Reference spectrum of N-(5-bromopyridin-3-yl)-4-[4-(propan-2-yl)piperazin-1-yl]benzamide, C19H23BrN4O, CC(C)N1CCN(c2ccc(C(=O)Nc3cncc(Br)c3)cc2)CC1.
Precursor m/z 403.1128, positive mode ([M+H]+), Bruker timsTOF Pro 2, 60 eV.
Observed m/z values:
- (318.024, 79) (C14H13BrN3O+)
- (231.150, 191) (C14H19N2O+)
- (189.103, 999) (C11H13N2O+)
- (188.132, 48) (C12H16N2+)
- (160.100, 69) (C10H12N2+)
- (146.060, 174) (C9H8NO+)
- (132.080, 33) (C9H10N+)
- (119.073, 159) (C8H9N+)
- (118.066, 61) (C8H8N+)
- (117.058, 41) (C8H7N+)
- (105.034, 94) (C7H5O+)
- (91.055, 32)
Collision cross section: 205.7
